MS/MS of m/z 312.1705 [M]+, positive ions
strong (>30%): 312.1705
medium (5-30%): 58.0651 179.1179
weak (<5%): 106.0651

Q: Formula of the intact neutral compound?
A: C18H22N3O2+
Q: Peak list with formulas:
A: 179.1179 C10H15N2O+, 58.0651 C3H8N+
Q: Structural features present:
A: amide, quaternary ammonium, benzene ring
Q: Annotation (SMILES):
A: C[N+](C)(CC(=O)Nc1ccccc1)CC(=O)Nc1ccccc1
Q: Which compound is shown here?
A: Carcainium
Q: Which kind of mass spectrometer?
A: Orbitrap ID-X
Q: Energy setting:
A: NCE 20%
